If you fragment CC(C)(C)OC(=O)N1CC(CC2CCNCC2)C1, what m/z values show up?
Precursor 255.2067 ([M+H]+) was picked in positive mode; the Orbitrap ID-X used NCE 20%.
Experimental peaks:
57.0698 2.7
135.0107 13.6
138.1276 3.3
155.1541 15.1
199.1439 100.0
255.2065 7.0
